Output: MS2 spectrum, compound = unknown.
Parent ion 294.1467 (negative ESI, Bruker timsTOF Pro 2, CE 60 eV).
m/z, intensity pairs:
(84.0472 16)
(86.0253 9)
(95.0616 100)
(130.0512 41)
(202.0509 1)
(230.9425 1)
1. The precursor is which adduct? [M-H]-
2. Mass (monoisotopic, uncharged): 295.1532
3. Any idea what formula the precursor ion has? C14H20N3O4-
4. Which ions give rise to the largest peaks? 130.0512 C5H8NO3-, 95.0616 C5H7N2-, 86.0253 C3H4NO2-, 84.0472 C4H6NO-
5. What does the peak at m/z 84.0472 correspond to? C4H6NO-
6. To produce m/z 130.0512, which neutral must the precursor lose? C9H12N2O
7. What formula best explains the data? C14H21N3O4
8. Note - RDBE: 6
9. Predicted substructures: carboxylic acid; amide; morpholine; pyrazole
10. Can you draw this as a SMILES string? Cc1cc(C)n(C(C)CC(=O)N2CCOC(C(=O)O)C2)n1
11. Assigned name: 4-[3-(3,5-dimethyl-1H-pyrazol-1-yl)butanoyl]morpholine-2-carboxylic acid
